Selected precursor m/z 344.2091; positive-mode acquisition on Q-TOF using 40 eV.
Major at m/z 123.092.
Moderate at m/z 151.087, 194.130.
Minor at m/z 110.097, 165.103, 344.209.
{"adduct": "[M+H]+", "neutral_mass": "343.2008", "precursor_ion": "C18H26N5O2+", "fragments": "194.130 C10H16N3O+, 165.103 C9H13N2O+, 151.087 C8H11N2O+, 123.092 C7H11N2+", "formula": "C18H25N5O2", "rdbe": "9", "groups": "amide; pyrrolidine; pyrazole", "smiles": "C1C2CCCC2(c2nnc(C)o2)CN1C(=O)Cc1c(C)nn(C)c1C"}
